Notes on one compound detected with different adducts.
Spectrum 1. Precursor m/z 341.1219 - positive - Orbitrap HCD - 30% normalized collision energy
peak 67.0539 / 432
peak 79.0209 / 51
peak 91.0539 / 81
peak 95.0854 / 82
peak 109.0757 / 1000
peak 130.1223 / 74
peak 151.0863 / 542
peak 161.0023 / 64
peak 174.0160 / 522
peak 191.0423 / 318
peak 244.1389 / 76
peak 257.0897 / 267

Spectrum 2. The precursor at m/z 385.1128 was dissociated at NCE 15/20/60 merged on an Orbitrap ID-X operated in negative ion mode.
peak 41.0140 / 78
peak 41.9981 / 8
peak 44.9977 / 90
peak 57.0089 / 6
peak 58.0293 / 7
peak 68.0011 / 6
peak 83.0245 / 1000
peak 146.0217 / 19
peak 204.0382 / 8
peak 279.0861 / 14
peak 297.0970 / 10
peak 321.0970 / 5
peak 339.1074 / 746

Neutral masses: 340.1146 from 341.1219 as [M+H]+, 340.1146 from 385.1128 as [M+HCOO]-.
Formula: C15H15F3N4O2
Fragments: from the [M+H]+ precursor, 191.0423 C7H6F3N2O+, 174.0160 C7H3F3NO+, 151.0863 C8H11N2O+, 109.0757 C6H9N2+, 67.0539 C5H7+
Smiles: Cc1nc(C2(NC(=O)c3ccc(C(F)(F)F)nc3)CCCC2)no1
